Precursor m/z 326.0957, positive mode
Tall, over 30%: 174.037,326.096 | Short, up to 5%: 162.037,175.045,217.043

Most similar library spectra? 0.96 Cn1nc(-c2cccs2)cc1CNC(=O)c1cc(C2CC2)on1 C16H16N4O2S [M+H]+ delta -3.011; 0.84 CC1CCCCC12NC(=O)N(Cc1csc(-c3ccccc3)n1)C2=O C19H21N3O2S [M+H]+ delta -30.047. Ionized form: [M+H]+. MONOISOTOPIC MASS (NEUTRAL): 325.0885. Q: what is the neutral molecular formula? C17H15N3O2S. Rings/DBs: 12. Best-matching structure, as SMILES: O=C(NCc1cccnc1-c1cccs1)c1cc(C2CC2)on1. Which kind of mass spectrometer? Orbitrap ID-X. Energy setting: NCE 20.
